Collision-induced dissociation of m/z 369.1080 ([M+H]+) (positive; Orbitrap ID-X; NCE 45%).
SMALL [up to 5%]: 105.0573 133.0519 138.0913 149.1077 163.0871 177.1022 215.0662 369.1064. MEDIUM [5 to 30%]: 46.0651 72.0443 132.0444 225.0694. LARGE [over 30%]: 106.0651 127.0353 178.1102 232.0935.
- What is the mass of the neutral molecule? 368.1006
- Best-matching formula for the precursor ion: C17H19F2N2O3S+
- Peak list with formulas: 225.0694 C10H13N2O2S+, 178.1102 C10H14N2O+, 132.0444 C8H6NO+, 127.0353 C7H5F2+, 106.0651 C7H8N+, 72.0443 C3H6NO+, 46.0651 C2H8N+
- Neutral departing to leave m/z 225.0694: C7H6F2O
- MolecularFormula: C17H18F2N2O3S
- Unsaturation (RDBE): 9
- Assigned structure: CN(C)C(=O)Cc1ccc(NS(=O)(=O)Cc2cc(F)cc(F)c2)cc1
